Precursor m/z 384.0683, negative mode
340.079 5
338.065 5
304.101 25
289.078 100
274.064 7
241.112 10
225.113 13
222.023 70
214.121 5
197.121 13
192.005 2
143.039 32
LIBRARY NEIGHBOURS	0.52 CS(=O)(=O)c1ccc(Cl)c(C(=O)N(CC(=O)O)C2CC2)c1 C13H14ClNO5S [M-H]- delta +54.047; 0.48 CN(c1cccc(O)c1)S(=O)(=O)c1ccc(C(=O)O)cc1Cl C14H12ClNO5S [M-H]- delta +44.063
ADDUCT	[M-H]-
CANDIDATE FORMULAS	C17H20ClNO5S (+1.3 ppm), C10H22F2NO8PS (-4.2 ppm), C12H24Cl2F2NO4P (-8.4 ppm); 163 CHNOPSFCl formulas within 10 ppm
FORMULA	C17H20ClNO5S
PRECURSOR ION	C17H19ClNO5S-
FRAGMENTS	338.065 C16H17ClNO3S-, 304.101 C16H18NO3S-, 289.078 C15H15NO3S-, 274.064 C15H13ClNO2-, 222.023 C10H8NO3S-
NEUTRAL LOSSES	CH2O2 (formic acid (or H2O + CO)) to 338.065
RDBE	8
GROUPS	carboxylic acid, amide, sulfone, benzene ring, pyrrolidine, aryl chloride
NAME	1-(2-chloro-5-methanesulfonylbenzoyl)-octahydro-1H-indole-2-carboxylic acid
SMILES	c1cc(S(C)(=O)=O)cc(C(=O)N2C(C(=O)O)CC3CCCCC32)c1Cl
INSTRUMENT	Bruker timsTOF Pro 2
COLLISION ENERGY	40 eV
CCS	182.1
